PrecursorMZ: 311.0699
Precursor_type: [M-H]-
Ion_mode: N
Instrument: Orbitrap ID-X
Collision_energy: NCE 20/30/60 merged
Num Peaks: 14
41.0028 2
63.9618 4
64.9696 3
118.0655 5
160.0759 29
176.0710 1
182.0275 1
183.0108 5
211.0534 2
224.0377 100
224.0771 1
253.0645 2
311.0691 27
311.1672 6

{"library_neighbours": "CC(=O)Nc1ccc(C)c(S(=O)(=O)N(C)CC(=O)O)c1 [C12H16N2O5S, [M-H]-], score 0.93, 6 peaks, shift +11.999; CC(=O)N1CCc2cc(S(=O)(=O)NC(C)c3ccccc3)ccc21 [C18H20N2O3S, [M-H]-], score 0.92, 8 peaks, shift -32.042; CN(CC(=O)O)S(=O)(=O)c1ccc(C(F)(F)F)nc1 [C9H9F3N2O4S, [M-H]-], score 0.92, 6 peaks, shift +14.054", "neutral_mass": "312.0780", "formula": "C13H16N2O5S", "fragments": "224.0377 C10H10NO3S-, 160.0759 C10H10NO-, 118.0655 C8H8N-", "smiles": "CC(=O)N1CCc2ccc(S(=O)(=O)N(C)CC(=O)O)cc21"}
